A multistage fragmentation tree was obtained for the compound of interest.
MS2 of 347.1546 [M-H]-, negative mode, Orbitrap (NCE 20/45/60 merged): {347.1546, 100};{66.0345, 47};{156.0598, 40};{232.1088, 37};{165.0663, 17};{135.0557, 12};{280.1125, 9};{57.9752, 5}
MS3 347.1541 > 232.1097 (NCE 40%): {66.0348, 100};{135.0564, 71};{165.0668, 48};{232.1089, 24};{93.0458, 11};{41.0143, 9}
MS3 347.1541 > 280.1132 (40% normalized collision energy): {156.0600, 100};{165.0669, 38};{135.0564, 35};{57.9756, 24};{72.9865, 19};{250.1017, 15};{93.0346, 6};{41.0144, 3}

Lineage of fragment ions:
C17H23N4O2S- -(C4H5N)-> C13H18N3O2S-
Q: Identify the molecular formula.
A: C17H24N4O2S
Q: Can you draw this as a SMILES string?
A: CC(C)Cc1nnc(NC(=O)CC2(n3cccc3)CCOCC2)s1
Q: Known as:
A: EiM08-38804
